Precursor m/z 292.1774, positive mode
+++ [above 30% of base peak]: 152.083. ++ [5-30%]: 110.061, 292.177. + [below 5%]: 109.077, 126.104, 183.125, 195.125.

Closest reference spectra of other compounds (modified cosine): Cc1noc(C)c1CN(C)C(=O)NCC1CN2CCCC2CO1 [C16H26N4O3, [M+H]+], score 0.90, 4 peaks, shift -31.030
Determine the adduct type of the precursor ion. [M+H]+
Assigned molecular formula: C14H21N5O2
Assign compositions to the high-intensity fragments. 183.125 C8H15N4O+; 152.083 C7H10N3O+; 126.104 C6H12N3+; 110.061 C6H8NO+; 109.077 C6H9N2+
Count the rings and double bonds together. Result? 7
Functional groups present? urea, pyrazole
Write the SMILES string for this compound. c1nn(C)cc1CCNC(=O)N(C)Cc1c(C)noc1C
Instrument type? Bruker timsTOF Pro 2
CE: 20 eV
Collision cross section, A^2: 156.8
